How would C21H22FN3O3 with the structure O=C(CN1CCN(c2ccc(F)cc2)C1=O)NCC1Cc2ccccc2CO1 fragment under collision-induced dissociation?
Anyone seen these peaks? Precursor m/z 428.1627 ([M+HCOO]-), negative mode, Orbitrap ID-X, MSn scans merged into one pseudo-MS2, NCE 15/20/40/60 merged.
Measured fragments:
     Mass Intensity       Ion
=============================
  44.9976       100
 236.0839        18 C11H11FN3O2-
 382.1563        17 C21H21FN3O3-
  41.9983         8      CNO-
 179.0630         3 C9H8FN2O-
  99.0200         3 C3H3N2O2-
 245.0931         3 C13H13N2O3-
 271.1088         3 C15H15N2O3-
  97.0044         2  C3HN2O2-
 162.0924         2 C10H12NO-
 244.0850         2 C13H12N2O3-
 133.0408         2  C7H5N2O-
